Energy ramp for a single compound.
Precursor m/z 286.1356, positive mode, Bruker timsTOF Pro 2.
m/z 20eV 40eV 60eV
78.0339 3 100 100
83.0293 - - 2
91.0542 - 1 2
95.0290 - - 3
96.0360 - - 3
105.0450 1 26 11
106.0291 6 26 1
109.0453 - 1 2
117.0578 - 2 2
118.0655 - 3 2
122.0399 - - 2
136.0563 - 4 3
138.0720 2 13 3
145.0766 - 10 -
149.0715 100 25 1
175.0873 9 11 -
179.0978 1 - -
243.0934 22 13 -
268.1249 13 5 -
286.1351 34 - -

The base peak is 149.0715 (C8H9N2O+) when the collision energy is low and 78.0339 (C5H4N+) when it is high.
Adduct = [M+H]+
Fragments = 268.1249 C16H15FN3+, 243.0934 C14H12FN2O+, 175.0873 C10H11N2O+, 149.0715 C8H9N2O+, 138.0720 C8H9FN+, 106.0291 C6H4NO+, 105.0450 C6H5N2+, 78.0339 C5H4N+
Formula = C16H16FN3O
Smiles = C1CN(c2ccc(F)cc2)CCN1C(=O)c1ccccn1
